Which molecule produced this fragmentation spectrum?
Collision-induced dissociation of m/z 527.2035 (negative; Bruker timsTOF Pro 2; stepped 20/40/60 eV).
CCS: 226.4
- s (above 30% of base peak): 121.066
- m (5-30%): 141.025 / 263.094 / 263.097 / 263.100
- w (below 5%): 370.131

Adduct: [2M-H]-
Formula: C12H16N4OS
Smiles: Cc1cccc(C)c1OCCSc1nnc(N)[nH]1
